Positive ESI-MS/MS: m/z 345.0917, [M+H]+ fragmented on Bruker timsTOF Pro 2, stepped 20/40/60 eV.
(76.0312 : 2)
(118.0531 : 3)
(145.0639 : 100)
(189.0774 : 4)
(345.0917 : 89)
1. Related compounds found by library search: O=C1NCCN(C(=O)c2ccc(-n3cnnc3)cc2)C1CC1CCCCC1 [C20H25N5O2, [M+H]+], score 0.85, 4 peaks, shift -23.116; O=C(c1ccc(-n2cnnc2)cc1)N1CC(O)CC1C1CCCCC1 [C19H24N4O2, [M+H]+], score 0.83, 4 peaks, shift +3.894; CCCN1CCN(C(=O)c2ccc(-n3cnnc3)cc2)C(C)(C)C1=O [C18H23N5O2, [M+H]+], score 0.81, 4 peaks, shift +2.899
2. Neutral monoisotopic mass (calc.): 344.0840
3. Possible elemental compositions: C17H14ClFN4O (+1.2 ppm), C12H17ClN6O2S (+6.4 ppm), C10H18F6N2S2 (+8.3 ppm), C12H21ClO9 (-8.7 ppm), C9H15ClF2N6O4 (+9.6 ppm); 102 CHNOPSFCl formulas within 10 ppm
4. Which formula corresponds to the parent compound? C17H14ClFN4O
5. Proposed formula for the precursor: C17H15ClFN4O+
6. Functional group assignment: amide; benzene ring; aryl fluoride; aryl chloride
7. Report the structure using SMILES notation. O=C(NCCc1c(F)cccc1Cl)c1ccc(-n2cnnc2)cc1
